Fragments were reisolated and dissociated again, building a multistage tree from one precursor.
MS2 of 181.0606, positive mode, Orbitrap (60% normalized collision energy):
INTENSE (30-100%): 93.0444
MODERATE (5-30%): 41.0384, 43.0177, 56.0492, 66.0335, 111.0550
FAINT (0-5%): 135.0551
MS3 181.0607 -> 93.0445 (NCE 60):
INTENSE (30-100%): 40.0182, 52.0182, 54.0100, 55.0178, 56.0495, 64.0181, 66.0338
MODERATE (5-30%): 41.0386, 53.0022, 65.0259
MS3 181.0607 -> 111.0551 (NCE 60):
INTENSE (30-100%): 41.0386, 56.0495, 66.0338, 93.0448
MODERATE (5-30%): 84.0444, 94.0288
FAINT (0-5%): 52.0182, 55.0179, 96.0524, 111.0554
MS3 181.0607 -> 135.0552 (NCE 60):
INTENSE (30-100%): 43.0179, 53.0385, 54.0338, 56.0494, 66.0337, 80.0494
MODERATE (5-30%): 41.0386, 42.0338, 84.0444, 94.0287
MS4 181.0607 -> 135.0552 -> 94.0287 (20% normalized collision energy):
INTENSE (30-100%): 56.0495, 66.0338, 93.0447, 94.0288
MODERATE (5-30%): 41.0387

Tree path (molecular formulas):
C8H9N2O3+ -(C3H4O3)-> C5H5N2+
C8H9N2O3+ -(C3H2O2)-> C5H7N2O+
C8H9N2O3+ -(CH2O2)-> C7H7N2O+ -(C2H3N)-> C5H4NO+
- Note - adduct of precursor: [M+H]+
- Identify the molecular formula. C8H8N2O3
- Annotation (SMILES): N(C(C)=O)c1cccc(C(=O)O)n1
- Exam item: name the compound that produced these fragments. 6-Acetamidopicolinic acid
